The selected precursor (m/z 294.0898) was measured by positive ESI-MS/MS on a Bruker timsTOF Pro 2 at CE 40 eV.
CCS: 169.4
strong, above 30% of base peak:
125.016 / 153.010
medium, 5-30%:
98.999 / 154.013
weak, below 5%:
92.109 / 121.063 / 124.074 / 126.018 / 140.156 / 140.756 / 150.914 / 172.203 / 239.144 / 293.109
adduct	[M+H-NH3]+
neutral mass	310.1084
formula	C15H19ClN2O3
fragments	153.010 C8H6ClO+, 125.016 C7H6Cl+, 124.074 C7H10NO+, 121.063 C8H9O+
smiles	C1(COC)(C(N)=O)CCCN1C(=O)c1cc(Cl)ccc1C
name	1-(5-chloro-2-methylbenzoyl)-2-(methoxymethyl)pyrrolidine-2-carboxamide
